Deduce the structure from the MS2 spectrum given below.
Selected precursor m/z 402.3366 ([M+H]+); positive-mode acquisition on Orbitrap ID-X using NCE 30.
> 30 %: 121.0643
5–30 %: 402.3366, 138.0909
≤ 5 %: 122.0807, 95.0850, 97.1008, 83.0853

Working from [M+H]+: M = 402.3366 - 1.0073 = 401.3293 Da.
We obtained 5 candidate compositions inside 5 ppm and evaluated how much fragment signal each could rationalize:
C26H43NO2 -0.1 ppm, 98%
C21H44ClN5 +2.0 ppm, 93%
C23H44FNO3 -3.0 ppm, 5%
C19H40FN7O +3.7 ppm, 9%
C26H43NO2 explains m/z 138.0909 as C8H12NO+, a fragment for which C21H44ClN5 has no subformula.
C26H43NO2 (-0.1 ppm, RDBE 6) gives the best fit to the product ions.
Fragment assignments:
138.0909 C8H12NO+, loss of C18H32O
121.0643 C8H9O+, loss of C18H35NO
Fragment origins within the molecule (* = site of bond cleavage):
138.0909 *NCc1cccc(OC)c1
121.0643 *Cc1cccc(OC)c1
Molecule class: Benzenoids / Phenol ethers
Which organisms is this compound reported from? Lepidium meyenii
This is (9Z)-N-[(3-Methoxyphenyl)methyl]-9-octadecenamide (C26H43NO2): C(CCCC=CCCCCCCCC)CCCC(=O)NCc1cccc(OC)c1
A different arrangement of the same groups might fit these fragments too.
